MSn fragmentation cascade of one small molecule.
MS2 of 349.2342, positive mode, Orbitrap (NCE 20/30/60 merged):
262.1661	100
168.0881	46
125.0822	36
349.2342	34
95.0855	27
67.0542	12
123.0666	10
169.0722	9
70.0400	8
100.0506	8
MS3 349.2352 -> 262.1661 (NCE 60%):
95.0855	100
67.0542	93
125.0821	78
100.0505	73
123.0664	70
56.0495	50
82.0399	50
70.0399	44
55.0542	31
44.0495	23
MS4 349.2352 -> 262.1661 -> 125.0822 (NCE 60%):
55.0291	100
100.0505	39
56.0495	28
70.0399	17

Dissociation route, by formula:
C17H29N6O2+ -(C4H9NO)-> C13H20N5O+ -(C8H11NO)-> C5H9N4+
{"adduct": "[M+H]+", "formula": "C17H28N6O2", "smiles": "O=C(NCC1(N2CCOCC2)CCCCC1)N1CCn2cnnc2C1"}
